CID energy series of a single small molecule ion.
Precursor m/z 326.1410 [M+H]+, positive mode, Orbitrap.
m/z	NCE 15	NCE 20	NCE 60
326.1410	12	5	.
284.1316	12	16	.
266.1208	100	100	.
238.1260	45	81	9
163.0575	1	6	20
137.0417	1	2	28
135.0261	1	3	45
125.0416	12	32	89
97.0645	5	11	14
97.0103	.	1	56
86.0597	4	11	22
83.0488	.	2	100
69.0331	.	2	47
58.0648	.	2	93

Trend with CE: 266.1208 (C14H20NO2S+) dominant early, 83.0488 (C5H7O+) dominant late.
formula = C16H23NO4S
smiles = CC(=O)OC(C)(C)C(=O)NCC1(c2ccsc2)CCOCC1
